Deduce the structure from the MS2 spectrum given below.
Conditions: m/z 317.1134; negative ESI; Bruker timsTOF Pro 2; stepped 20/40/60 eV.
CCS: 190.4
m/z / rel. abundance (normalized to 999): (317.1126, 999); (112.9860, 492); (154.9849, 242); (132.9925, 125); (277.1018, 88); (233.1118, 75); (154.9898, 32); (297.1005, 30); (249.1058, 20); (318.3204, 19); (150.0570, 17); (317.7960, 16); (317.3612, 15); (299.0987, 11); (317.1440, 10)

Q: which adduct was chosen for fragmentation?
[M-H]-
Formula:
C14H20F2N2O2S
Canonical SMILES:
CN1CCC(CCO)(NC(=O)c2ccsc2C(F)F)CC1
